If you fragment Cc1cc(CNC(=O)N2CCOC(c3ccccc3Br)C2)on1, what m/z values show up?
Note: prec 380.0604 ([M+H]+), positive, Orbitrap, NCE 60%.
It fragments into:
strong (>30%): 104.0617 119.0726 130.0649 144.0806
medium (5-30%): 45.0334 96.0441 103.0539 116.0618 117.0696 118.0648 118.0772 128.0617 132.0805 145.0884 168.9646 182.9804 196.9833 197.9911 242.0175
weak (<5%): 224.0070
